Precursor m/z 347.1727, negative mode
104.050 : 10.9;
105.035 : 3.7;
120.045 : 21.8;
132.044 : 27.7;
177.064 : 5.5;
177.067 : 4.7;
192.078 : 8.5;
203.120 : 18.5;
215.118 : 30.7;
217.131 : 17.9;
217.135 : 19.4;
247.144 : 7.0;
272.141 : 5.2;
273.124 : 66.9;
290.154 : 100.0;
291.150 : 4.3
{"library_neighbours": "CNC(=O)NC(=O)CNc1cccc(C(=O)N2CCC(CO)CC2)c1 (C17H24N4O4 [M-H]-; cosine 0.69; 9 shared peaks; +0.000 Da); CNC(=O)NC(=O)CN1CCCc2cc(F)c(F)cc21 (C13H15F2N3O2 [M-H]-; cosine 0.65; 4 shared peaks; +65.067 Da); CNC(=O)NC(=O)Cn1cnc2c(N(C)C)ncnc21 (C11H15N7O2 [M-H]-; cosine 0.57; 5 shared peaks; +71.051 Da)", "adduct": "[M-H]-", "candidate_formulas": "C17H24N4O4 (+0.6 ppm), C17H30ClFN2S (-0.7 ppm), C15H29N2O5P (-4.1 ppm), C8H23F3N10S (+5.7 ppm), C13H20N10O2 (+8.3 ppm); 38 CHNOPSFCl formulas within 10 ppm", "formula": "C17H24N4O4", "precursor_ion": "C17H23N4O4-", "smiles": "CNC(=O)NC(=O)CNc1cccc(C(=O)N2CCCC(CO)C2)c1", "instrument": "Bruker timsTOF Pro 2", "collision_energy": "40 eV", "ccs": "181.0"}
